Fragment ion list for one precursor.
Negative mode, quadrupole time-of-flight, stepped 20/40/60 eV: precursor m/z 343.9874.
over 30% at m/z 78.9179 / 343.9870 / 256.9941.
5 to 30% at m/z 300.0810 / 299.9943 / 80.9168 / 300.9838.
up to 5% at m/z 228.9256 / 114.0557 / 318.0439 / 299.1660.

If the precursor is [M-H]-, then M = 343.9874 + 1.0073 = 344.9947 Da.
Elemental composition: C11H12BrN3O5, -3.9 ppm, RDBE 7.
The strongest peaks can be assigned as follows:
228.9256 C6H2BrN2O3-, loss of C5H9NO2
114.0557 C5H8NO2-, loss of C6H3BrN2O3
78.9179 Br-, loss of C11H11N3O5; bromide
Explained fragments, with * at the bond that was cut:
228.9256 *C(=O)Cn1cc(Br)c(=O)[nH]c1=O
114.0557 *N1CCC(C(=O)O)C1
The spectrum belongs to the C11H12BrN3O5 compound O=C(O)C1CCN(C(=O)Cn2cc(Br)c(=O)[nH]c2=O)C1.
